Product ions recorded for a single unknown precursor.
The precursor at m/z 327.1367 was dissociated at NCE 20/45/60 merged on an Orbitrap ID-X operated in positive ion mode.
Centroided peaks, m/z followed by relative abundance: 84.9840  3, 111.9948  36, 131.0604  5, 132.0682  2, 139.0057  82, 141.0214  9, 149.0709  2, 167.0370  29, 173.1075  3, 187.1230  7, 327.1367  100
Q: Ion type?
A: [M+H]+
Q: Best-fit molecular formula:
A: C18H19ClN4
Q: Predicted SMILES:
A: CC(C)c1nc2ccccc2n1C1CN(c2ccncc2Cl)C1
